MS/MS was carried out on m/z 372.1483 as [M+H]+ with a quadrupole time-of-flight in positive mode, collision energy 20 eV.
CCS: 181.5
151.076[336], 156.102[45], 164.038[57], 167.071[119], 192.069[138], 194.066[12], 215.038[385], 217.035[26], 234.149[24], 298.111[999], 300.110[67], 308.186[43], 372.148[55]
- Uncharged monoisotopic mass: 371.1403
- Possible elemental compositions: C17H25NO6S (+2.1 ppm), C15H19F6N3O (-5.9 ppm), C17H23ClF5N (-7.8 ppm), C17H22FNO7 (+8.1 ppm), C18H21ClF3N3 (+9.2 ppm); 78 CHNOPSFCl formulas within 10 ppm
- Identify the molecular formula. C17H25NO6S
- What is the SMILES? CCOC(=O)C1CCCCN1S(=O)(=O)c1cc(OC)c(OC)cc1C
- What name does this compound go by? ethyl 1-(4,5-dimethoxy-2-methylbenzenesulfonyl)piperidine-2-carboxylate
